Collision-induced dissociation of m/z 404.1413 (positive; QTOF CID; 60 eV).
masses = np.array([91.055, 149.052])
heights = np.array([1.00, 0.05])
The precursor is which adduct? [M+H]+
What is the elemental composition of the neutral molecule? C23H18FN3O3
m/z 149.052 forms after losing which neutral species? C15H13NO3
Which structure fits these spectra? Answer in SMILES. O=C(NCc1ccccc1)c1cccc(OCc2nc(-c3ccc(F)cc3)no2)c1
